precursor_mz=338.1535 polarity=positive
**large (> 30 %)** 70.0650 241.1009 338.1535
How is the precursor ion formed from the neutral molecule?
[M+H]+
Which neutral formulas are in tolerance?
C14H17F2N7O (-0.1 ppm), C16H23N3O3S (+0.6 ppm), C9H23N9OS2 (-1.4 ppm), C11H18F3N7O2 (-3.5 ppm), C13H21F2N3O5 (+3.8 ppm); 23 CHNOPSFCl formulas within 5 ppm
Which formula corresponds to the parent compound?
C16H23N3O3S
Annotation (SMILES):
Cc1ccc(S(=O)(=O)N2CCN(C(=O)C3CCCN3)CC2)cc1
MS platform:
Orbitrap ID-X
Energy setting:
NCE 20
